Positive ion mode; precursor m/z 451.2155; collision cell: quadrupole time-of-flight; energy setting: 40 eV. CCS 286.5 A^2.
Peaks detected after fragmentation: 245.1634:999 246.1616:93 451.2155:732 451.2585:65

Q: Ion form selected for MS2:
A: [M+Na]+
Q: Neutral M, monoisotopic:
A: 428.2246
Q: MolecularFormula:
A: C23H32N4O2S
Q: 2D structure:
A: CCN(C(=O)CN1CCCC(C(=O)NC2CCCCC2)C1)c1nc2ccccc2s1
